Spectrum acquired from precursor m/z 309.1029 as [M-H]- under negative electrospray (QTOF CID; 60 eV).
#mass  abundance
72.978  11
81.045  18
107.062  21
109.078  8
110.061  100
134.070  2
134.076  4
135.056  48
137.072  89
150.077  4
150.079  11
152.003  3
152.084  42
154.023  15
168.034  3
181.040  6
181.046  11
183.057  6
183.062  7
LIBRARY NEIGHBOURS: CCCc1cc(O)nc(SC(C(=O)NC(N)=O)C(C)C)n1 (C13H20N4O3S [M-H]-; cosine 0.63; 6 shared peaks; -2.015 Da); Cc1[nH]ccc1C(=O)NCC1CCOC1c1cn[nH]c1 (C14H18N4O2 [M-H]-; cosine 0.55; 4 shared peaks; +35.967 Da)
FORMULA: C13H18N4O3S
SMILES: C=CCNC(=O)NC(=O)CSc1nc(O)cc(CCC)n1
